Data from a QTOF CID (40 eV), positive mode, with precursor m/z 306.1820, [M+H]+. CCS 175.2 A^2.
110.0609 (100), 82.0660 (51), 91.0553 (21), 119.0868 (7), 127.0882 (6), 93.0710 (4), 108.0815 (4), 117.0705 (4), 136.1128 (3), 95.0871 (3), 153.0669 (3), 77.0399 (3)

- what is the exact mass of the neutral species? 305.1739
- Possible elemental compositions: C13H24FN3O4 (-1.2 ppm), C16H23N3O3 (+2.6 ppm), C14H25F2N3S (+3.3 ppm), C9H20FN9O2 (+7.6 ppm), C13H27N3O3S (-8.5 ppm); 15 CHNOPSFCl formulas within 10 ppm
- From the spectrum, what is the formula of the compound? C16H23N3O3
- What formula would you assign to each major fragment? 127.0882 C6H11N2O+; 119.0868 C9H11+; 117.0705 C9H9+; 110.0609 C6H8NO+; 108.0815 C7H10N+; 93.0710 C7H9+; 91.0553 C7H7+; 82.0660 C5H8N+
- Structure, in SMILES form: CCc1nc(CNC(=O)NCC23CC2COC32CCC2)co1
